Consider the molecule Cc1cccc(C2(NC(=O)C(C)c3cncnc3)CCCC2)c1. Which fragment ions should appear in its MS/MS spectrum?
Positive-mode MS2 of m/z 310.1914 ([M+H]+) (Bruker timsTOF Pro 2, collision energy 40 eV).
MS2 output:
strong (>30%): 152.0822 [C7H10N3O+] 105.0704 [C8H9+]
medium (5-30%): 159.1172 [C12H15+] 135.0557 [C7H7N2O+] 124.0873 [C6H10N3+] 108.0684 [C6H8N2+] 107.0608 [C6H7N2+] 97.0765
weak (<5%): 125.0715 80.0500 [C5H6N+] 67.0549 [C5H7+]
CCS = 178.3
